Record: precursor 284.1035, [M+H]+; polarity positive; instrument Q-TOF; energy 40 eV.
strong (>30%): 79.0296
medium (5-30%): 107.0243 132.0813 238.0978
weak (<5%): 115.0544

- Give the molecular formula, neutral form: C15H13N3O3
- What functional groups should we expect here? carboxylic acid; amide; benzene ring
- What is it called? 2-(pyrazine-2-carbonyl)-1,2,3,4-tetrahydroisoquinoline-1-carboxylic acid
- Structural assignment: O=C(O)C1c2ccccc2CCN1C(=O)c1cnccn1
